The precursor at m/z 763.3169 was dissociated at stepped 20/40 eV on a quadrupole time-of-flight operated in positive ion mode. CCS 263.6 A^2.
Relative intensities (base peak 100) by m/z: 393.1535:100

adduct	[2M+Na]+
formula	C19H22N4O4
fragments	393.1535 C19H22N4NaO4+
